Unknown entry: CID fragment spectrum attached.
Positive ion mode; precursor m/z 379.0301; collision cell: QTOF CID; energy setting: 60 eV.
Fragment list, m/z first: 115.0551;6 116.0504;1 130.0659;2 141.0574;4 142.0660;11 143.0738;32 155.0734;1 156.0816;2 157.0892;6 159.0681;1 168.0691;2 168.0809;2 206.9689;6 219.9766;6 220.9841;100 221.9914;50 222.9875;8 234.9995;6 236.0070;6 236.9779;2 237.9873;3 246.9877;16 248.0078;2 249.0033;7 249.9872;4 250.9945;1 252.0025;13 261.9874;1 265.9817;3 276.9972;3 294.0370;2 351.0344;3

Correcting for [M+H]+, the parent compound comes out at 379.0301 - 1.0073 = 378.0228 Da.
Elemental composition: C16H15BrN2O4, +3.5 ppm, RDBE 10.
Fragment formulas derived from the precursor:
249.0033 C11H10BrN2+, loss of C5H6O4
246.9877 C11H8BrN2+, loss of C5H8O4
221.9914 C10H9BrN+, loss of C6H7NO4
220.9841 C10H8BrN+, loss of C6H8NO4
219.9766 C10H7BrN+, loss of C6H9NO4
206.9689 C9H6BrN+, loss of C7H10NO4
143.0738 C10H9N+, loss of C6H7BrNO4
142.0660 C10H8N+, loss of C6H8BrNO4
141.0574 C10H7N+, loss of C6H9BrNO4
Pieces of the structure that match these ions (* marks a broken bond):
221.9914 *c1cc(C)nc2ccc(Br)cc12
220.9841 *c1cc(C)nc2ccc(Br)cc12
219.9766 *c1cc(C)nc2ccc(Br)cc12
206.9689 *c1cc(*)c2cc(Br)ccc2n1
The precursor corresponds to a C16H15BrN2O4 species with structure Cc1cc(C(=O)N2CCOC(C(=O)O)C2)c2cc(Br)ccc2n1.
